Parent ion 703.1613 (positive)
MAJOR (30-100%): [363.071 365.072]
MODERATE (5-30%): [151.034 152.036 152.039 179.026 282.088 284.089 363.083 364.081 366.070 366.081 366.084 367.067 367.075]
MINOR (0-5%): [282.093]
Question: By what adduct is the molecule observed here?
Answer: [2M+Na]+
Question: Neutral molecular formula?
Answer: C15H18Cl2N4O
Question: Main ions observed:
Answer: 152.039 C9H9Cl+
Question: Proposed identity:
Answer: N-[2-(3,4-dichlorophenyl)-2-methylpropyl]-3-(4H-1,2,4-triazol-3-yl)propanamide
Question: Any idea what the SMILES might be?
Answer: C(Cc1nnc[nH]1)C(=O)NCC(C)(C)c1ccc(Cl)c(Cl)c1
Question: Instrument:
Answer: Bruker timsTOF Pro 2
Question: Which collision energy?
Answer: 20/40/60 eV combined
